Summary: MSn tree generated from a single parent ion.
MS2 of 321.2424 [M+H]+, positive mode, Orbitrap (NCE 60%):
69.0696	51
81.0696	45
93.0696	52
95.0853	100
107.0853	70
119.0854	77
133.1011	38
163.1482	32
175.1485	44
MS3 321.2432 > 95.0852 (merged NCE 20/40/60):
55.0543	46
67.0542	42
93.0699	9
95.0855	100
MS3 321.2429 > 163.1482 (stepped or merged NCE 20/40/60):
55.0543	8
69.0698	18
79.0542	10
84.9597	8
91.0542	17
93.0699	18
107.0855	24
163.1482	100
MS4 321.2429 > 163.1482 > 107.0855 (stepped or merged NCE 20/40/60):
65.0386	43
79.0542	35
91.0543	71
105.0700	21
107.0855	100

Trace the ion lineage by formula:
C20H33O3+ -(C13H22O3)-> C7H11+
C20H33O3+ -(C8H14O3)-> C12H19+ -(C4H8)-> C8H11+
Formula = C20H32O3
Class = Prenol lipids / Diterpenoids
Np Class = Terpenoids > Diterpenoids
Name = Grindelic acid
Smiles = CC1=CCC2C(C)(C)CCCC2(C)C12CCC(C)(CC(=O)O)O2
Main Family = Asteraceae
